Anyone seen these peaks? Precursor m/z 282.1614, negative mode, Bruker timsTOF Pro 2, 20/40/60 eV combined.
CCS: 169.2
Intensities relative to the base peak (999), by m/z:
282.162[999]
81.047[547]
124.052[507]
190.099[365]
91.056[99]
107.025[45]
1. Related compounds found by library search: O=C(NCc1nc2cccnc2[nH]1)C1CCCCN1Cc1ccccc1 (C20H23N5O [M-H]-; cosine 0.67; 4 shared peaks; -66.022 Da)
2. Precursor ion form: [M-H]-
3. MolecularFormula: C17H21N3O
4. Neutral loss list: C7H8 (toluene) to 190.099
5. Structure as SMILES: O=C(Cc1ccn[nH]1)NC1(Cc2ccccc2)CCCC1
